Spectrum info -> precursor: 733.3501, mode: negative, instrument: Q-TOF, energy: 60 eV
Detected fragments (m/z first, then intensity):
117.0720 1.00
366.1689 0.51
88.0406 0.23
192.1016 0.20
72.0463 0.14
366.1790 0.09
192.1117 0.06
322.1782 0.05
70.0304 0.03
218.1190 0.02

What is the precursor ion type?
[2M-H]-
What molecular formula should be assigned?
C22H25NO4
Common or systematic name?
(3S,4R)-1-{2-[(2-methylphenyl)methoxy]propanoyl}-4-phenylpyrrolidine-3-carboxylic acid
Identify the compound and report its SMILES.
Cc1ccccc1COC(C)C(=O)N1CC(C(=O)O)C(c2ccccc2)C1
